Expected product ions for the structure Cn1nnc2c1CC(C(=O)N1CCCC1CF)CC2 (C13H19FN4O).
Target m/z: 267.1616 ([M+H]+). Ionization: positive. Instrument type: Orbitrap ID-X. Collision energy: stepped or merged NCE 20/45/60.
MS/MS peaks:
strong (>30%): 108.0804 [C7H10N+] 267.1615 [C13H20FN4O+]
medium (5-30%): 67.0539 [C5H7+] 93.0569 106.0647 [C7H8N+] 130.0659 [C6H9FNO+] 136.0866 [C7H10N3+]
weak (<5%): 79.0538
